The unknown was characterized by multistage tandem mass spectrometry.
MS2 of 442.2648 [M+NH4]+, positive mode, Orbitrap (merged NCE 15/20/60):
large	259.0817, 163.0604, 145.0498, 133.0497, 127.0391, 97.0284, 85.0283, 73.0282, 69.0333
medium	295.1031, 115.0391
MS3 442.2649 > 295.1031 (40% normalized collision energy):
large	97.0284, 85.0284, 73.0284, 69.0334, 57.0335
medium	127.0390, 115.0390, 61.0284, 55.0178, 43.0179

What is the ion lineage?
C19H40NO10+ -(C8H21NO)-> C11H19O9+
FORMULA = C19H36O10
NP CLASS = Fatty acids; Fatty acyl glycosides; Fatty acyl glycosides of mono- and disaccharides
SMILES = CCCCCCCCOC1OC(COC2OCC(O)C(O)C2O)C(O)C(O)C1O
NAME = (2R,3R,4S,5S,6R)-2-octoxy-6-[[(2S,3R,4S,5R)-3,4,5-trihydroxyoxan-2-yl]oxymethyl]oxane-3,4,5-triol
REPORTED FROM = Rhodiola sacra, Rhodiola quadrifida, Rhodiola crenulata
